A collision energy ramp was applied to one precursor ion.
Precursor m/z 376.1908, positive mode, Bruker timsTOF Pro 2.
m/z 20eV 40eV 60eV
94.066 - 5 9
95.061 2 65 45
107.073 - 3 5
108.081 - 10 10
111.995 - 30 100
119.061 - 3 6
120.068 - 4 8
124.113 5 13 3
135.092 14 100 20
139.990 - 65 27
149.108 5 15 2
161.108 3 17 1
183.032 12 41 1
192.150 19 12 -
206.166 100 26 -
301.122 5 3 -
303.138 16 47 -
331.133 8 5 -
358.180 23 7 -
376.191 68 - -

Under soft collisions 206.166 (C12H20N3+) leads; under hard collisions 111.995 (C5H3ClN+) leads.
{"adduct": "[M+H]+", "fragments": "358.180 C19H25ClN5+; 303.138 C16H20ClN4+; 206.166 C12H20N3+; 192.150 C11H18N3+; 183.032 C8H8ClN2O+; 161.108 C10H13N2+; 149.108 C9H13N2+; 139.990 C6H3ClNO+", "formula": "C19H26ClN5O", "smiles": "CCN1CCCC(CN(C)C(=O)c2ccc(Cl)cn2)C1c1cnn(C)c1", "name": "5-chloro-N-{[(2R,3S)-1-ethyl-2-(1-methyl-1H-pyrazol-4-yl)piperidin-3-yl]methyl}-N-methylpyridine-2-carboxamide"}
